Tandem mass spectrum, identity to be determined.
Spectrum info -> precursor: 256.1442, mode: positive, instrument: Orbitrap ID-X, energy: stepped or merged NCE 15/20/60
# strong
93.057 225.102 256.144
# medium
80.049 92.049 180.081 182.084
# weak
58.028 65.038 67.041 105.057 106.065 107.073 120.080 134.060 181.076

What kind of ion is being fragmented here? [M+H]+
Molecular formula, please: C15H17N3O
2D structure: CNC(=O)c1ccc(C)c(NCc2ccncc2)c1
Assigned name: N,4-dimethyl-3-{[(pyridin-4-yl)methyl]amino}benzamide
